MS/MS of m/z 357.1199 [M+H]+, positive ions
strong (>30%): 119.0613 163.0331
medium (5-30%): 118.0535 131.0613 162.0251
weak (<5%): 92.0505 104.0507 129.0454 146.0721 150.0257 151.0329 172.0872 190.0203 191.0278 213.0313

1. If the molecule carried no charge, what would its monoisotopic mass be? 356.1119
2. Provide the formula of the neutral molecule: C15H18F2N4O2S
3. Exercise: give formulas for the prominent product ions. 191.0278 C9H7N2OS+; 162.0251 C8H6N2S+
4. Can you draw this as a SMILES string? CCNC(=O)C(C)NC(=O)Cn1c(SC(F)F)nc2ccccc21
5. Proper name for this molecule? 2-(2-{2-[(difluoromethyl)sulfanyl]-1H-1,3-benzodiazol-1-yl}acetamido)-N-ethylpropanamide
6. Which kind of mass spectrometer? Bruker timsTOF Pro 2
7. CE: 60 eV
8. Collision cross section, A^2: 182.6
